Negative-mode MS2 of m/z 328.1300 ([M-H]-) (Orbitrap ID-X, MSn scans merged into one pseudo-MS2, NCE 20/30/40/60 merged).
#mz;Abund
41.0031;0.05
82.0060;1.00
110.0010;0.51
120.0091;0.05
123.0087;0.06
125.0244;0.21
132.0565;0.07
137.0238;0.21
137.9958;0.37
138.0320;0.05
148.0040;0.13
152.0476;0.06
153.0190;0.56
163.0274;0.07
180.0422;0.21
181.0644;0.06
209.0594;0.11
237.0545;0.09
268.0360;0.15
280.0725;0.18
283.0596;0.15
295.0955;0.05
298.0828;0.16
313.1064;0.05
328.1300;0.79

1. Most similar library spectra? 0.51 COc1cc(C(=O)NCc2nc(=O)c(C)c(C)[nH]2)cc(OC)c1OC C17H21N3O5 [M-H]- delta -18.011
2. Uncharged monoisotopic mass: 329.1376
3. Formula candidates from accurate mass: C17H19N3O4 (-0.8 ppm), C12H19F4N3O3 (+3.1 ppm), C18H15N7 (-4.9 ppm); 23 CHNOPSFCl formulas within 5 ppm
4. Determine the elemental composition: C17H19N3O4
5. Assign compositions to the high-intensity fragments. 313.1064 C16H15N3O4-; 298.0828 C15H12N3O4-; 295.0955 C16H13N3O3-; 280.0725 C15H10N3O3-; 132.0565 C7H6N3-
6. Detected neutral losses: CH3 (a methyl radical) to 313.1064
7. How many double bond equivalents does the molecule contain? 10
8. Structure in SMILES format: COc1cc(C(=O)NN=C(C)c2cccnc2)cc(OC)c1OC
